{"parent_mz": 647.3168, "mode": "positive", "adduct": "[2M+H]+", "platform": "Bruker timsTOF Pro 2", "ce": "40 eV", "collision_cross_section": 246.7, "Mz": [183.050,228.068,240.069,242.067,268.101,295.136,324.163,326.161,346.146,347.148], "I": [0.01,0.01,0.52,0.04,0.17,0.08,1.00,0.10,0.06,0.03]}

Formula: C17H25NO3S
Fragments: 324.163 C17H26NO3S+; 295.136 C16H23O3S+; 268.101 C13H18NO3S+; 240.069 C11H14NO3S+
Rdbe: 6
Groups: amide; sulfone; benzene ring
Smiles: CCS(=O)(=O)c1cccc(CC(=O)N2CC(C)(C)C2(C)C)c1
